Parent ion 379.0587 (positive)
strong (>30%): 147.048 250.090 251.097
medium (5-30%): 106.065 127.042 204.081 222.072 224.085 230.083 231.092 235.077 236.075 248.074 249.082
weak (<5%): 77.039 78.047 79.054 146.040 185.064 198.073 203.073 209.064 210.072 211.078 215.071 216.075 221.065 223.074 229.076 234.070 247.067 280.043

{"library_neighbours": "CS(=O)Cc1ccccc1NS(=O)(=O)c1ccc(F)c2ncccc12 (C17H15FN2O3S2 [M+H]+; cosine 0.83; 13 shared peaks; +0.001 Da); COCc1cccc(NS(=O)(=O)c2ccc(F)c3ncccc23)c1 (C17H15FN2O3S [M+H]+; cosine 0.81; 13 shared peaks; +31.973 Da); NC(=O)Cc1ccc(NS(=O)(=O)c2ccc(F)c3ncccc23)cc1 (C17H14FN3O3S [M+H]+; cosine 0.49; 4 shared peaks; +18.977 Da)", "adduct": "[M+H]+", "formula": "C17H15FN2O3S2", "diagnostic_ions": "77.039 = phenyl", "smiles": "CS(=O)Cc1cccc(NS(=O)(=O)c2ccc(F)c3ncccc23)c1", "instrument": "Bruker timsTOF Pro 2", "collision_energy": "60 eV", "ccs": "171.4"}
